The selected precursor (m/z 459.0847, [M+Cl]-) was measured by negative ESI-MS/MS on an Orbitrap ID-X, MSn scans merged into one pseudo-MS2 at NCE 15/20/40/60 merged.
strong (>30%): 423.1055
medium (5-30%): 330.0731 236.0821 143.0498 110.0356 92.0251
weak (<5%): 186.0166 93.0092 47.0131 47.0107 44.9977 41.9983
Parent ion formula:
C22H15ClF3N4O2-
Major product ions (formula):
423.1055 C22H14F3N4O2-; 236.0821 C14H10N3O-; 143.0498 C10H7O-; 110.0356 C4H4N3O-; 92.0251 C4H2N3-
Candidate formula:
C22H15F3N4O2
Molecular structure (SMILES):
Nc1nccc(Oc2ccc3c(C(=O)Nc4cccc(C(F)(F)F)c4)cccc3c2)n1
